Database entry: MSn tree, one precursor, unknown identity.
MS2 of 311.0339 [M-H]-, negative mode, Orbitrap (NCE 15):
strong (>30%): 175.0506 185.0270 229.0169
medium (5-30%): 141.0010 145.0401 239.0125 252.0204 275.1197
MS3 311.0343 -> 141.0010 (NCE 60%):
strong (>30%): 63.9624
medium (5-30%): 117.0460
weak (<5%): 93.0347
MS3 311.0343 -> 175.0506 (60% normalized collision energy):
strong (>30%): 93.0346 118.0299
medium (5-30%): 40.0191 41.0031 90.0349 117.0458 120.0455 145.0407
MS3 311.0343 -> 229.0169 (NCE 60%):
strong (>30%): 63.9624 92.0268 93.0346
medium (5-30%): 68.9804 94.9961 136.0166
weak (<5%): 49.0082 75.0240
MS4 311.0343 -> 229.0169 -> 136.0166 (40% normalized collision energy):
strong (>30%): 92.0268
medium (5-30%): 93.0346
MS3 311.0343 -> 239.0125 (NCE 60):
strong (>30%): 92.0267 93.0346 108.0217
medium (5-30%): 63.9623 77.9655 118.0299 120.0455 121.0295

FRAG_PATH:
C12H11N2O6S- -(C6H6N2O4)-> C6H5O2S-
C12H11N2O6S- -(C3H2N2O)-> C9H9O5S- -(C2H5O2S)-> C7H4O3-
C12H11N2O6S- -(C3H4O2)-> C9H7N2O4S-
Identify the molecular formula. C12H12N2O6S. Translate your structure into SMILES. CCOc1ccc(S(=O)(=O)Nc2cnoc2)cc1C(=O)O.
